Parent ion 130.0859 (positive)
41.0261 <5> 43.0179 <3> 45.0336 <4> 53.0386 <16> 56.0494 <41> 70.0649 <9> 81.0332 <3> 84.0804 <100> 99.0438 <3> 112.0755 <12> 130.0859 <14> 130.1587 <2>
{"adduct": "[M+H]+", "formula": "C6H11NO2", "precursor_ion": "C6H12NO2+", "smiles": "CNC1(C(=O)O)CCC1", "instrument": "Orbitrap ID-X, MSn scans merged into one pseudo-MS2", "collision_energy": "merged NCE 20/30/40/60"}
